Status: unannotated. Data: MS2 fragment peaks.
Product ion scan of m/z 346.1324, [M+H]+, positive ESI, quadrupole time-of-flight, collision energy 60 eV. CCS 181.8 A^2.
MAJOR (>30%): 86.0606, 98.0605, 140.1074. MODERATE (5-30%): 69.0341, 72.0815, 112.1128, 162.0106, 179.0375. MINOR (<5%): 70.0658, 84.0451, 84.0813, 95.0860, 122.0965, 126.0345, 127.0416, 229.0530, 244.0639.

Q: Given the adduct [M+H]+, what is the neutral mass? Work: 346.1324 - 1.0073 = 345.1251 Da.
Accurate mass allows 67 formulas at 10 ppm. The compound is C18H20ClN3O2 (+2.1 ppm, 10 rings plus double bonds).
Annotated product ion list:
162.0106 C9H5ClN+, loss of C9H16N2O2
140.1074 C8H14NO+, loss of C10H7ClN2O
98.0605 C5H8NO+, loss of C13H13ClN2O
86.0606 C4H8NO+, loss of C14H13ClN2O
72.0815 C4H10N+, loss of C14H11ClN2O2; valine immonium
Structural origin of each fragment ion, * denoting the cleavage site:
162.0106 *c1ccc2c(Cl)cccc2n1
140.1074 *C(C(C)C)N1CCCC1=O
86.0606 *N1CCCC1=O
Record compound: N-(5-chloroquinolin-2-yl)-3-methyl-2-(2-oxopyrrolidin-1-yl)butanamide [C18H20ClN3O2] CC(C)C(C(=O)Nc1ccc2c(Cl)cccc2n1)N1CCCC1=O
